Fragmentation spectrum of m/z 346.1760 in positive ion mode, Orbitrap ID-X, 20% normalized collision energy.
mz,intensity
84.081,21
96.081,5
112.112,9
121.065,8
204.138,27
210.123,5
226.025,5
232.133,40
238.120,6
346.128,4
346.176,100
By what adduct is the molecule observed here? [M+H]+
Neutral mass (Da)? 345.1689
Which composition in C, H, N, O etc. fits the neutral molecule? C18H23N3O4
Formula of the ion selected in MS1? C18H24N3O4+
Note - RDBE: 9
Which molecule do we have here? 1-{3-[(3-METHYL-1,2,4-OXADIAZOL-5-YL)METHOXY]PIPERIDIN-1-YL}-2-(3-METHYLPHENOXY)ETHAN-1-ONE
In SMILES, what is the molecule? Cc1cccc(OCC(=O)N2CCCC(OCc3nc(C)no3)C2)c1
